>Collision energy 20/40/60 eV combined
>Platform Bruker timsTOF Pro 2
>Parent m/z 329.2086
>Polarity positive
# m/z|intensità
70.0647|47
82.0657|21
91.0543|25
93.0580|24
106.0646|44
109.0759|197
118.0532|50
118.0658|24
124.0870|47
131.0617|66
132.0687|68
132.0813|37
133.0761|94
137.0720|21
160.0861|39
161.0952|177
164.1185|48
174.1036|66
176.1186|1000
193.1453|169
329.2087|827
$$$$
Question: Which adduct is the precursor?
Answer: [M+H]+
Question: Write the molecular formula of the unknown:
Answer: C17H24N6O
Question: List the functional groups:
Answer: amide, aniline nitrogen, pyrrolidine, pyrazole
Question: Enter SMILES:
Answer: Cc1nn(C)cc1CC(=O)N1CCCC1c1ccc(N(C)C)nn1
